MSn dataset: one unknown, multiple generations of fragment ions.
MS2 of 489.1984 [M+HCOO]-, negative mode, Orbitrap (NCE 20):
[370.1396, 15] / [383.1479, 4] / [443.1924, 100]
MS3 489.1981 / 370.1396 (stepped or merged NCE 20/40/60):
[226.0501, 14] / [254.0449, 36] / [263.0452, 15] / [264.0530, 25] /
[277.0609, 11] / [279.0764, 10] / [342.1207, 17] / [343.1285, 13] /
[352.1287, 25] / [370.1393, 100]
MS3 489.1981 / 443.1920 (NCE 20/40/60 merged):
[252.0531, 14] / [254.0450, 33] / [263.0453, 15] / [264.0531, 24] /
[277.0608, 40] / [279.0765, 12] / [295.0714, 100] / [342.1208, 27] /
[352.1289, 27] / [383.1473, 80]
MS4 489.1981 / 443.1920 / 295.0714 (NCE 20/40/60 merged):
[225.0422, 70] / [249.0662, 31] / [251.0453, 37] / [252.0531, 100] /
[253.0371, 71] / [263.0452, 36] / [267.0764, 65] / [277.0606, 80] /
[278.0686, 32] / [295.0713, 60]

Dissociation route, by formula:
C23H29N4O8-, minus C4H9NO3 gives C19H20N3O5-
C23H29N4O8-, minus CH2O2 gives C22H27N4O6-, minus C6H16N2O2 gives C16H11N2O4-
Molecular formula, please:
C22H28N4O6
Suggested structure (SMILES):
O=C1c2c(O)ccc(O)c2C(=O)c2c(NCCNCCO)ccc(NCCNCCO)c21
Structure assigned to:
mitoxantrone
